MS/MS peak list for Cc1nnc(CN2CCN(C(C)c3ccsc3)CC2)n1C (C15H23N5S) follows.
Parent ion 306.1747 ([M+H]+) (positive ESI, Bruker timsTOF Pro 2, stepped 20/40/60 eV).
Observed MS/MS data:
mass/charge | 196.157 | 111.027 | 99.093 | 209.112 | 306.175 | 77.040 | 70.066
I(rel) | 100 | 71 | 65 | 52 | 23 | 5 | 3
